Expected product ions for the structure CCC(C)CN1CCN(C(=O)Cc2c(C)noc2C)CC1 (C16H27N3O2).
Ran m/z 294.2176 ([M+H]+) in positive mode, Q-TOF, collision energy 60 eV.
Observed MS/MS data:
68.050 100 C4H6N+
77.039 7
83.059 7
84.070 6 C4H8N2+
85.076 10 C4H9N2+
87.092 84 C4H11N2+
96.046 9 C5H6NO+
107.060 14 C6H7N2+
108.082 9 C7H10N+
110.060 82 C6H8NO+
112.041 6
112.077 14 C6H10NO+
112.113 8 C7H14N+
114.130 10 C7H16N+
122.061 45 C7H8NO+
150.054 6
155.157 13 C9H19N2+
157.170 27 C9H21N2+
164.072 8 C9H10NO2+
Ion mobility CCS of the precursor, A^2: 173.0
